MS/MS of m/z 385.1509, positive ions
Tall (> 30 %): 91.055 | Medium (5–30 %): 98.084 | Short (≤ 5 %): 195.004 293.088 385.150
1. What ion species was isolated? [M+H]+
2. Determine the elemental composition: C17H22F2N4O2S
3. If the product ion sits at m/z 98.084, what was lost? C12H13F2N2O2S
4. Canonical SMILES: O=S(=O)(c1cnn(CC(F)F)c1)N1CCCN(Cc2ccccc2)CC1
5. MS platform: Bruker timsTOF Pro 2
6. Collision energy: 40 eV
7. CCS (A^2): 186.0
